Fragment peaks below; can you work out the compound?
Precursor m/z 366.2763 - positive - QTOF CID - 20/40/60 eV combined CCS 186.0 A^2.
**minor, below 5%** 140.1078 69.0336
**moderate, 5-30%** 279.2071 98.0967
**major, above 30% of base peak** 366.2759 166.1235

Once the [M+H]+ adduct is accounted for, M = 366.2763 - 1.0073 = 365.2690 Da.
We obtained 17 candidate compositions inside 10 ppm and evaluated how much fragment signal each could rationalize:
C13H35N9OS +1.4 ppm, 20%
C20H35N3O3 +3.2 ppm, 100%
C18H32FN7 -3.6 ppm, 93%
C14H36N7O2P +6.1 ppm, 20%
C25H35NO -7.8 ppm, 93%
Evidence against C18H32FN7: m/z 279.2071 is matched only by C16H27N2O2+ from C20H35N3O3.
Going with C20H35N3O3 here - most fragments fit it, +3.2 ppm off, RDBE 5.
Given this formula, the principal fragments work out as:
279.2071 C16H27N2O2+, loss of morpholine (C4H9NO)
166.1235 C10H16NO+, loss of C10H20N2O2
98.0967 C6H12N+, loss of C14H24N2O3
Likely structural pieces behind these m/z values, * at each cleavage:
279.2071 *CC1CCCCN1C(=O)CC(C)NC(=O)C1CCCC1
166.1235 *CC1CCCCN1C(=O)CC(*)C
98.0967 *CC1CCCCN1*
What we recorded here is N-(4-{2-[(morpholin-4-yl)methyl]piperidin-1-yl}-4-oxobutan-2-yl)cyclopentanecarboxamide, with formula C20H35N3O3 and SMILES CC(CC(=O)N1CCCCC1CN1CCOCC1)NC(=O)C1CCCC1.
